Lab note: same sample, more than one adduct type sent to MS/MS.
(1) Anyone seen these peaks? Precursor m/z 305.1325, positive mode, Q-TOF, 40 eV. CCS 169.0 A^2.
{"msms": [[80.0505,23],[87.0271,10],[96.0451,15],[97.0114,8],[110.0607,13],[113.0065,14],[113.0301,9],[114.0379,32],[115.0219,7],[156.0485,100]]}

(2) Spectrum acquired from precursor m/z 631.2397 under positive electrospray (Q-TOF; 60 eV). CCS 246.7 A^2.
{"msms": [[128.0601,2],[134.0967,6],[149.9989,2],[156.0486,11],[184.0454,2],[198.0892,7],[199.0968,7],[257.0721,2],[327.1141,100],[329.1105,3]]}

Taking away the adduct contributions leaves 304.1252 from 305.1325 as [M+H]+; 304.1252 from 631.2397 as [2M+Na]+.
What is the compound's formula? C16H20N2O2S. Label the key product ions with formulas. from the [M+H]+ precursor, 156.0485 C7H10NOS+, 114.0379 C5H8NS+, 113.0065 C5H5OS+, 96.0451 C5H6NO+, 80.0505 C5H6N+. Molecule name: N-ethyl-2-{[(5-methyl-1,2-oxazol-3-yl)methyl]sulfanyl}-N-phenylpropanamide. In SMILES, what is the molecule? CCN(C(=O)C(C)SCc1cc(C)on1)c1ccccc1.
